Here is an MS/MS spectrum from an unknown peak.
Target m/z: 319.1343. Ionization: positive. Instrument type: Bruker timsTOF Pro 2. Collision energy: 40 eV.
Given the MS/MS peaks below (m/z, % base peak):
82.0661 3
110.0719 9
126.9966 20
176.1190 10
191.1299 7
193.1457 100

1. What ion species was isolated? [M+H]+
2. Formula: C14H18N6OS
3. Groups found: urea, piperidine, thiazole
4. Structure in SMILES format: O=C(Nc1nccs1)N1CCC(c2nnc3n2CCC3)CC1
